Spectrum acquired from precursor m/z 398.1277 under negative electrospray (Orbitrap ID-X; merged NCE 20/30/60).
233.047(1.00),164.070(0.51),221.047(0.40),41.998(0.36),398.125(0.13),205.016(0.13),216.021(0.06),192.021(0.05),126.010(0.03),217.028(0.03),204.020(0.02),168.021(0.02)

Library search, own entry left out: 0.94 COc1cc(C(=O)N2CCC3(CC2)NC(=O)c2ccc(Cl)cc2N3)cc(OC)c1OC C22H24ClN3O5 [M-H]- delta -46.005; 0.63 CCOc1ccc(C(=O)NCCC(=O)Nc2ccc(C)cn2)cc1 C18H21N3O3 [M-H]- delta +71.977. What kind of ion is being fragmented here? [M-H]-. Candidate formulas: C21H22ClN3O3 (0.0 ppm), C14H27ClF4NO3P (-0.9 ppm), C19H26FNO3S2 (+2.9 ppm); 64 CHNOPSFCl formulas within 5 ppm. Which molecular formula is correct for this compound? C21H22ClN3O3. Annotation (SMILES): c1ccc2c(c1Cl)NC1(CCN(C(=O)c3ccc(OCC)cc3)CC1)NC2=O. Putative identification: 8'-CHLORO-1-(4-ETHOXYBENZOYL)-3',4'-DIHYDRO-1'H-SPIRO[PIPERIDINE-4,2'-QUINAZOLIN]-4'-ONE.
